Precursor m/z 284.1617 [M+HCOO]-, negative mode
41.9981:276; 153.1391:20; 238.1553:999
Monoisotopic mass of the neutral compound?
239.1634
Elemental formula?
C12H21N3O2
Formula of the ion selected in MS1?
C13H22N3O4-
Molecule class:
Diazines / Pyrimidines and pyrimidine derivatives
Functional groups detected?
pyrimidine, long alkyl chain
Proposed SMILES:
CCCCCCCCNc1cc(=O)[nH]c(=O)[nH]1
MS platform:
Orbitrap ID-X
Collision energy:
merged NCE 15/20/60
